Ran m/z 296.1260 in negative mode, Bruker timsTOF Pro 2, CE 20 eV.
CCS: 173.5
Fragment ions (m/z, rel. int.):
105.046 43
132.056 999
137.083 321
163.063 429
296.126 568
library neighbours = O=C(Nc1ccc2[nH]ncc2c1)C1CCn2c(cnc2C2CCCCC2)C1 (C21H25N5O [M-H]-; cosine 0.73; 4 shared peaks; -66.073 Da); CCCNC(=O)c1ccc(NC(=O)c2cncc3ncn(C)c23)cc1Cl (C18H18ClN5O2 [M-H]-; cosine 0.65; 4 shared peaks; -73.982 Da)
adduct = [M-H]-
formula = C14H15N7O
fragments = 163.063 C7H7N4O-, 137.083 C6H9N4-, 132.056 C7H6N3-, 105.046 C6H5N2-
smiles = O=C(Nc1cnn2ccccc12)NC1CCc2ncnn2C1
name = 1-{pyrazolo[1,5-a]pyridin-3-yl}-3-{5H,6H,7H,8H-[1,2,4]triazolo[1,5-a]pyridin-6-yl}urea
